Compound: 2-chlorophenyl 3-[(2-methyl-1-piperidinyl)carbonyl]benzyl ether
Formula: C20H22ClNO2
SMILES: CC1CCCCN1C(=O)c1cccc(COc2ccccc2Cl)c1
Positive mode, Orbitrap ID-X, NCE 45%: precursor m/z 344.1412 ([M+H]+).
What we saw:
90.046|32 (C7H6+)
91.054|57 (C7H7+)
98.096|20 (C6H12N+)
118.041|529
119.049|505 (C8H7O+)
217.146|1000 (C14H19NO+)
245.036|115 (C14H10ClO2+)
